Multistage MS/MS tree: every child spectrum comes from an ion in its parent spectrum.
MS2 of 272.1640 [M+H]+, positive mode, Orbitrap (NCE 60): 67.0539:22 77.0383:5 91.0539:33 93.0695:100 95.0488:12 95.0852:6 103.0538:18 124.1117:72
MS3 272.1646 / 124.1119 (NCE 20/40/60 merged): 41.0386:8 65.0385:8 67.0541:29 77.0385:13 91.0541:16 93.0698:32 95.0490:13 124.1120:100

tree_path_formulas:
C17H22NO2+, minus C9H8O2 gives C8H14N+
{"formula": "C17H21NO2", "class": "Alkaloids and derivatives / Tropane alkaloids", "np_class": "Alkaloids / Ornithine alkaloids / Tropane alkaloids", "smiles": "C=C(C(=O)OC1CC2CCC(C1)N2C)c1ccccc1", "name": "Atropamine (Apoatropin)", "reported_from": "Physochlaina alaica, Duboisia myoporoides, Datura stramonium, Datura inoxia, among others"}
